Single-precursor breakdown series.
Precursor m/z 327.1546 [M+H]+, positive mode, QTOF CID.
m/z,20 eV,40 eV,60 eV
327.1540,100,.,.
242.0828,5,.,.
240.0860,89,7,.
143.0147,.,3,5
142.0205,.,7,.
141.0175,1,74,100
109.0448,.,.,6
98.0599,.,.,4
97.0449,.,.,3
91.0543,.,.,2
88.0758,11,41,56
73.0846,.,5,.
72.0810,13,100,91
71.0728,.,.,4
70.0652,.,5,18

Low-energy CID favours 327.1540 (C16H24FN2O2S+), whereas high-energy CID favours 141.0175 (C7H6FS+).
Dominant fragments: 240.0860 C12H15FNOS+; 141.0175 C7H6FS+; 88.0758 C4H10NO+; 72.0810 C4H10N+; 70.0652 C4H8N+
Anyone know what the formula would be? C16H23FN2O2S
Resolved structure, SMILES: CC(C)(CNC(=O)CSc1ccc(F)cc1)N1CCOCC1
